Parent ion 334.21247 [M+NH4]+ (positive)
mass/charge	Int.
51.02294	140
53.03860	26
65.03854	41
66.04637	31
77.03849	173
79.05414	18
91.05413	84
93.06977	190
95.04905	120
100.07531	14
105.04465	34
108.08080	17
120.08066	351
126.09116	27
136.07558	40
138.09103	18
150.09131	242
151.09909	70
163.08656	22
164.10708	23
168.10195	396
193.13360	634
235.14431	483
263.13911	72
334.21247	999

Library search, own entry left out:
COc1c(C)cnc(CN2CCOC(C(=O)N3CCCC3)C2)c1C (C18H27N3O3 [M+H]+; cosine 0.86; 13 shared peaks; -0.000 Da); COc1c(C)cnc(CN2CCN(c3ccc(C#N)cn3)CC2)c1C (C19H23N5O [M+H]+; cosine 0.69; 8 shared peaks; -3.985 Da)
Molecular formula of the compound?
C18H24N2O3
Report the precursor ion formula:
C18H28N3O3+
Structure, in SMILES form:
COc1cc2c(cc1OC)CN(C1CCN(C3CC3)C1=O)CC2
Instrument:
Orbitrap ID-X, MSn scans merged into one pseudo-MS2
Collision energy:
NCE 20/40/45/60 merged
